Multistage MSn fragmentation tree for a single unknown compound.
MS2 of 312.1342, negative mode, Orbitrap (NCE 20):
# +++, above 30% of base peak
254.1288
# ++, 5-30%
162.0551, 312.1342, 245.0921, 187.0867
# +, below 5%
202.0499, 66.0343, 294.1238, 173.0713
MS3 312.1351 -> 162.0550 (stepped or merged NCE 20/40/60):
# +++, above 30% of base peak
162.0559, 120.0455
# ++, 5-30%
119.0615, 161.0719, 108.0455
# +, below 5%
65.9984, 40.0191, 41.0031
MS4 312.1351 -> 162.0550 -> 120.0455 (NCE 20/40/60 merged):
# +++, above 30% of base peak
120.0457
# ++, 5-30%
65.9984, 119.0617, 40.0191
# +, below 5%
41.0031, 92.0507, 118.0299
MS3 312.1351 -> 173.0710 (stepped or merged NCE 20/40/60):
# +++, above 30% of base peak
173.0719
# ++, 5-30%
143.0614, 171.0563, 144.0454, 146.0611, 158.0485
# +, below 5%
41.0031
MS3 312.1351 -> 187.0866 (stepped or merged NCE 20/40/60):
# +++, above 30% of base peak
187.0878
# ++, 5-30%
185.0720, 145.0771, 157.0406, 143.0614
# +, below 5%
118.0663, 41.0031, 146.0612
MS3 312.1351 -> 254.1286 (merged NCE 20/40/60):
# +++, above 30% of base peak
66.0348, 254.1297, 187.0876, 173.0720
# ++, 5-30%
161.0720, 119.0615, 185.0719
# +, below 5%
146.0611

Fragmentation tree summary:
C17H18N3O3- -(C8H10N2O)-> C9H8NO2- -(C2H2O)-> C7H6NO-
C17H18N3O3- -(C7H9NO2)-> C10H9N2O-
C17H18N3O3- -(C6H7NO2)-> C11H11N2O-
C17H18N3O3- -(C2H2O2)-> C15H16N3O-
1. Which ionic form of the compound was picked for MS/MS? [M-H]-
2. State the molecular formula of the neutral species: C17H19N3O3
3. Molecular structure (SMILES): O=C(COc1ccc2c(c1)NC(=O)CC2)NCCn1cccc1
